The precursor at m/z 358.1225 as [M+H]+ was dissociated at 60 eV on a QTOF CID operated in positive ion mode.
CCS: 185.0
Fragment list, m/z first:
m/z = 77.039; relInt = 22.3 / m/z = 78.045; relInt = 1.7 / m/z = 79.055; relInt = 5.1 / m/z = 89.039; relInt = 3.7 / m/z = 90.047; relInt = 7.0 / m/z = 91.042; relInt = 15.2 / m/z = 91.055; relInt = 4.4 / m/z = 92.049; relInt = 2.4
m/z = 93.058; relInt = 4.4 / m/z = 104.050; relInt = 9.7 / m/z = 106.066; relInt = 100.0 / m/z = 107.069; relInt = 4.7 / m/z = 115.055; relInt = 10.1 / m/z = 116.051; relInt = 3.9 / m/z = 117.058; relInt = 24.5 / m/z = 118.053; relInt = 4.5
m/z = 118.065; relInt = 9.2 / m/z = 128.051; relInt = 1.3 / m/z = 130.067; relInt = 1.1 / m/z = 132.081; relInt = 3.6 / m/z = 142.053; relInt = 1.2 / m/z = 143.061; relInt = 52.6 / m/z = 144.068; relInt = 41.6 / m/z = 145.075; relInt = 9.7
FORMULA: C18H19N3O3S
SMILES: CC(O)CN(c1ccccc1)S(=O)(=O)c1cnn(-c2ccccc2)c1
